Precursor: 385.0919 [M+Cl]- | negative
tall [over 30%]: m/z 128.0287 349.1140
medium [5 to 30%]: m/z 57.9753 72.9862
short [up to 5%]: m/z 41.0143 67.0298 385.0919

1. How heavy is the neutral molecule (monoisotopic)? 350.1213
2. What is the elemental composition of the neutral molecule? C16H19FN4O2S
3. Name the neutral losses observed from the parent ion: ClH (hydrogen chloride) to 349.1140
4. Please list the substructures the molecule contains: urea, benzene ring, aryl fluoride
5. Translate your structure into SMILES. CCc1nnc(NC(=O)NC2(c3ccc(F)cc3)CCOCC2)s1
6. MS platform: Orbitrap ID-X, MSn scans merged into one pseudo-MS2
7. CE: stepped or merged NCE 15/20/40/60
